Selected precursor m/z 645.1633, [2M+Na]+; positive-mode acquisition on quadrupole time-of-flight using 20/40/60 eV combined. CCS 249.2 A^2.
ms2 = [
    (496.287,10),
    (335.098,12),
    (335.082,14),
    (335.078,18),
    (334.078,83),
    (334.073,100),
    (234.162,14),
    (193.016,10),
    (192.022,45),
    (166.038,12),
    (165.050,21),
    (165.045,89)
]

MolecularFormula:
C12H17N5OS2
Formula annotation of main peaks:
193.016 C5H6N4NaOS+, 165.045 C6H10N2NaS+
Equivalents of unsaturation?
7
Enter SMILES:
CCCc1nnc(NC(=O)NCc2nc(C)c(C)s2)s1
